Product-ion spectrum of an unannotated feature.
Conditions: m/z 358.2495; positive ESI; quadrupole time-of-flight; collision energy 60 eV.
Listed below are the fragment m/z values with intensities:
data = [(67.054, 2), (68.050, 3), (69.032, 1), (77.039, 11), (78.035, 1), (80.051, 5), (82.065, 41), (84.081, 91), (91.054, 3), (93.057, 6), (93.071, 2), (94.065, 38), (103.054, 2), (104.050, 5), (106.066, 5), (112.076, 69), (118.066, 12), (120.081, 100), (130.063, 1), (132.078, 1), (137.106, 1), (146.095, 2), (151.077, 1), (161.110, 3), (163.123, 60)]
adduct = [M+H]+
formula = C21H31N3O2
groups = amide, aniline nitrogen, benzene ring, piperidine, piperazine
smiles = CC(C)(C)C(=O)N1CCC(C(=O)N2CCN(c3ccccc3)CC2)CC1
